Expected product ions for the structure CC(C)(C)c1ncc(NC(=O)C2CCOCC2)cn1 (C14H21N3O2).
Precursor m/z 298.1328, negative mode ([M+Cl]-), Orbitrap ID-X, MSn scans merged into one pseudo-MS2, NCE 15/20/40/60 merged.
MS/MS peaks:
mass/charge | rel. int. | annotation
----- | ----- | -----
262.156 | 100 | C14H20N3O2-
150.104 | 56 | C8H12N3-
135.080 | 8 | C7H9N3-
134.072 | 7 | C7H8N3-
246.124 | 6 | C13H16N3O2-
298.133 | 4 | 
111.045 | 4 | C6H7O2-
